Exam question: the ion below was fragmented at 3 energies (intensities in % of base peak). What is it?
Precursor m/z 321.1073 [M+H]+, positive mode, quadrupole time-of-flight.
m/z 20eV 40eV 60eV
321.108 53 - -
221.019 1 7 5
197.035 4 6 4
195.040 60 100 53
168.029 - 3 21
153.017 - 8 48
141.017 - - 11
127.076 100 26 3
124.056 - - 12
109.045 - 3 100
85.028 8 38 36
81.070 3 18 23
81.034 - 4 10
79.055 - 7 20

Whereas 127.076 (C7H11O2+) is the most intense fragment under gentle conditions, 109.045 (C7H6F+) prevails under harsh ones.
Question: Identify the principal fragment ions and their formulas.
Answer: 195.040 C9H8FN2S+; 127.076 C7H11O2+; 109.045 C7H6F+; 85.028 C4H5O2+; 81.070 C6H9+; 79.055 C6H7+
Question: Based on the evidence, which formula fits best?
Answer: C16H17FN2O2S
Question: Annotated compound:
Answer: N-[4-(3-fluorophenyl)-1,3-thiazol-2-yl]-3-(oxolan-2-yl)propanamide
Question: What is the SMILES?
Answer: O=C(CCC1CCCO1)Nc1nc(-c2cccc(F)c2)cs1
